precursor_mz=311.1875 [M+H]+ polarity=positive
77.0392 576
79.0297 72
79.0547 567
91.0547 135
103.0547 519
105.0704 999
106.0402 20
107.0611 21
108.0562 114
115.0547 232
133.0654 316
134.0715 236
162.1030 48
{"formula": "C18H22N4O", "groups": "amide, benzene ring, piperidine, pyrimidine", "smiles": "CCc1ccccc1C(=O)NC1CCCN(c2ncccn2)C1", "instrument": "Bruker timsTOF Pro 2", "collision_energy": "60 eV", "ccs": "173.4"}
